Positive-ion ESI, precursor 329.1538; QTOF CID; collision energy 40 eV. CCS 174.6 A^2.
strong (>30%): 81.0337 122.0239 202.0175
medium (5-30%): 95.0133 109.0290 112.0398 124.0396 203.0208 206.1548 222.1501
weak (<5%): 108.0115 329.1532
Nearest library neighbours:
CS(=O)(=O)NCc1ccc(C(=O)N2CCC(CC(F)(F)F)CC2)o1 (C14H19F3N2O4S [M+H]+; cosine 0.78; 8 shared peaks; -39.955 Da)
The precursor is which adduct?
[M+H]+
From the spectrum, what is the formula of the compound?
C15H24N2O4S
Molecular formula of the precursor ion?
C15H25N2O4S+
What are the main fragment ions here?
222.1501 C13H20NO2+, 202.0175 C7H8NO4S+, 122.0239 C6H4NO2+, 95.0133 C5H3O2+, 81.0337 C5H5O+
Assigned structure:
CC1CCCC(C)N(C(=O)c2ccc(CNS(C)(=O)=O)o2)C1
